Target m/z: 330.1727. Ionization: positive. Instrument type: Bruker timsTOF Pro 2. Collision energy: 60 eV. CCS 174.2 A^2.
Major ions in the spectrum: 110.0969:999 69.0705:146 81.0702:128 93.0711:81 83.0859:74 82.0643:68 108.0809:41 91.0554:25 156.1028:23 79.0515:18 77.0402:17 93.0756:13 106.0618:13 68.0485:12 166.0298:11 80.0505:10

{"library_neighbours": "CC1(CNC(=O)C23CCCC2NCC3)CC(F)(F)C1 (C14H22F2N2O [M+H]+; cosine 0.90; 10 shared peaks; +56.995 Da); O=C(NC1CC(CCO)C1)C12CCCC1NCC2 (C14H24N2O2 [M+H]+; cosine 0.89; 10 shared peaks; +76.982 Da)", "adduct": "[M+H]+", "neutral_mass": "329.1661", "formula": "C16H27NO4S", "smiles": "O=C(O)C12CCCC1N(S(=O)(=O)CC1(C)CCCCC1)CC2"}
